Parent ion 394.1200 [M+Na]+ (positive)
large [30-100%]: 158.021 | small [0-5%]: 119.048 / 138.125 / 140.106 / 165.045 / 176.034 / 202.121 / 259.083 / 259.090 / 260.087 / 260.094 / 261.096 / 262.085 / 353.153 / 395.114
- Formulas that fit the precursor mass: C19H21N3O3S (+1.1 ppm), C12H18FN9O2S (+5.3 ppm), C11H20ClF2N7O3 (+6.4 ppm), C16H17N7O4 (-9.2 ppm); 93 CHNOPSFCl formulas within 10 ppm
- What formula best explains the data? C19H21N3O3S
- Give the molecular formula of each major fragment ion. 158.021 C7H5NNaO2+
- Inferred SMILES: N1(C(=O)c2ccc(C)[nH]c2=O)CSCC1C(=O)Nc1ccc(C)c(C)c1
- Record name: N-(3,4-dimethylphenyl)-3-(6-methyl-2-oxo-1,2-dihydropyridine-3-carbonyl)-1,3-thiazolidine-4-carboxamide
- MS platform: Bruker timsTOF Pro 2
- Collision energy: 40 eV
- Collision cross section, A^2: 197.3
